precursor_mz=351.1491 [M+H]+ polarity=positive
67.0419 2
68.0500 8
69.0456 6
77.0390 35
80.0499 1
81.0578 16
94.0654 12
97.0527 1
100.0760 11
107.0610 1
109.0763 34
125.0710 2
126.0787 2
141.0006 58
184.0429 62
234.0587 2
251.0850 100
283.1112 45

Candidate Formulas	C11H25F3N4OS2 (-1.0 ppm), C16H22N4O3S (+1.6 ppm), C11H20F2N8OS (-8.7 ppm); 72 CHNOPSFCl formulas within 10 ppm
Formula	C16H22N4O3S
Smiles	c1ccccc1S(=O)(=O)NCCN1CC(OC)CC1c1ncc[nH]1
Instrument	Bruker timsTOF Pro 2
Collision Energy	40 eV
Ccs	179.0
